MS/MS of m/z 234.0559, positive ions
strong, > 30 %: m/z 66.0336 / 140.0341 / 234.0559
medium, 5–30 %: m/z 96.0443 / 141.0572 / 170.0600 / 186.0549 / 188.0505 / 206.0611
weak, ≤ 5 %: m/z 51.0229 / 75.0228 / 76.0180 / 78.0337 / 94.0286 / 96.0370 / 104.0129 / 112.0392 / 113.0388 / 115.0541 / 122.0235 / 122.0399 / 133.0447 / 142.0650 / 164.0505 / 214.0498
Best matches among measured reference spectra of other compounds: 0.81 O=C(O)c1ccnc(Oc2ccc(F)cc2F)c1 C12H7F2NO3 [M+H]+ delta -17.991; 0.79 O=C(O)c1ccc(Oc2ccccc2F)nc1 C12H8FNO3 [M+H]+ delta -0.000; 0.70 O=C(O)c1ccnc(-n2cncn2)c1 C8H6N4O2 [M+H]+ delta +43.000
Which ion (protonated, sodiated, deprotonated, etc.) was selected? [M+H]+
Assigned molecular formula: C12H8FNO3
Molecular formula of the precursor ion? C12H9FNO3+
What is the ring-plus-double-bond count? 9
SMILES: O=C(O)c1ccnc(Oc2ccccc2F)c1
Instrument: Orbitrap ID-X, MSn scans merged into one pseudo-MS2
Energy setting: NCE 20/40/45/60 merged
